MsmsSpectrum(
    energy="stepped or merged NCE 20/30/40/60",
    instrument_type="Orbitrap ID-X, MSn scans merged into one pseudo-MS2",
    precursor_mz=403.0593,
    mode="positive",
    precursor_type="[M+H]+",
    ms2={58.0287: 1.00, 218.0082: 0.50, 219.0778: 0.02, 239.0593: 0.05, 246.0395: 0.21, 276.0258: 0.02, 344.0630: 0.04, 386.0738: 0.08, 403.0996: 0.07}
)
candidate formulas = C12H13ClFN8O3P (-0.1 ppm), C16H16F2N2O4S2 (+0.2 ppm), C19H10N6O3S (-3.7 ppm), C18H18Cl2F2N2S (-3.9 ppm); 129 CHNOPSFCl formulas within 5 ppm
formula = C16H16F2N2O4S2
fragments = 246.0395 C10H10F2NO2S+; 218.0082 C8H6F2NO2S+; 58.0287 C2H4NO+
class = Benzenoids > Benzene and substituted derivatives > Benzenesulfonamides
name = PEPA
smiles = NC(=O)COc1c(F)cc(SCCNS(=O)(=O)c2ccccc2)cc1F
